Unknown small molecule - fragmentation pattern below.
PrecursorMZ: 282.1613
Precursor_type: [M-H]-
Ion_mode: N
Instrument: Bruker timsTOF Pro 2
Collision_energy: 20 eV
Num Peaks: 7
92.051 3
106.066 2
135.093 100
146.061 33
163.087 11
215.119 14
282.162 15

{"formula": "C17H21N3O", "smiles": "O=C(CCN1CCCC1c1ccc[nH]1)Nc1ccccc1"}
